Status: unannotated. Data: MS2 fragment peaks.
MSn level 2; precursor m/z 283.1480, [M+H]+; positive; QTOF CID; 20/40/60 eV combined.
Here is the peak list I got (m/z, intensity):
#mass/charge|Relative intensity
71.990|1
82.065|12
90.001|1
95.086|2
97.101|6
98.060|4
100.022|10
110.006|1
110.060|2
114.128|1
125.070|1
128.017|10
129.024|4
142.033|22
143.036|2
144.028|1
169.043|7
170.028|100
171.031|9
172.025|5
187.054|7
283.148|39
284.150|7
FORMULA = C14H22N2O2S
SMILES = CC1CCC(NC(=O)CSc2nc(C)c(C)o2)CC1
NAME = 2-[(4,5-dimethyl-1,3-oxazol-2-yl)sulfanyl]-N-(4-methylcyclohexyl)acetamide
